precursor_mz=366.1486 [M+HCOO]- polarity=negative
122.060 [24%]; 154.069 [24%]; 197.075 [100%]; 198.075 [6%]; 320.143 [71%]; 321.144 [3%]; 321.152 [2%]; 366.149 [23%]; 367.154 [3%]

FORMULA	C16H23N3O2S
SMILES	CC(CNC(=O)NC1CC(=O)N(C2CC2)C1)Cc1cccs1
NAME	3-(1-cyclopropyl-5-oxopyrrolidin-3-yl)-1-[2-methyl-3-(thiophen-2-yl)propyl]urea
INSTRUMENT	Bruker timsTOF Pro 2
COLLISION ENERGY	stepped 20/40/60 eV
CCS	193.8
